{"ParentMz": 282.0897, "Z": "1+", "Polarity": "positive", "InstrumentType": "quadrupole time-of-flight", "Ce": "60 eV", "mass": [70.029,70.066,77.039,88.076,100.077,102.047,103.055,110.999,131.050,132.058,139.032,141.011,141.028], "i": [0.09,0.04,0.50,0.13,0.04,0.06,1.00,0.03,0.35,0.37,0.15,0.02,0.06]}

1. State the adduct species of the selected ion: [M+H]+
2. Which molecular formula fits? C14H16ClNO3
3. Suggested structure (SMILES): O=C(C1COc2ccc(Cl)cc2C1)N1CCOCC1
4. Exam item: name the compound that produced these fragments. 4-(6-chloro-3,4-dihydro-2H-1-benzopyran-3-carbonyl)morpholine
